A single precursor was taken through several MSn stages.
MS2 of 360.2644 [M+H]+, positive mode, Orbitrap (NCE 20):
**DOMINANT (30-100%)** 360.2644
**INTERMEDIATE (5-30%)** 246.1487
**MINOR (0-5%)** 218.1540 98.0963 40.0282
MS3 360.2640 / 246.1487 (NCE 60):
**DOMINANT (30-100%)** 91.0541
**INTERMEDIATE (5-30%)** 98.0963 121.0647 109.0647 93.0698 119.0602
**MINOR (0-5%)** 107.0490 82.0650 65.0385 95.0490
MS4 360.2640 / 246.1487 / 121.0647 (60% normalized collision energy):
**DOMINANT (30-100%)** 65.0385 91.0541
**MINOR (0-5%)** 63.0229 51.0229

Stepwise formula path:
C21H34N3O2+, minus C6H14N2 gives C15H20NO2+, minus C7H11NO gives C8H9O+
1. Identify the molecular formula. C21H33N3O2
2. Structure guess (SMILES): Cc1ccccc1OCC(=O)N1CCC(CN2CCN(C)CC2C)CC1
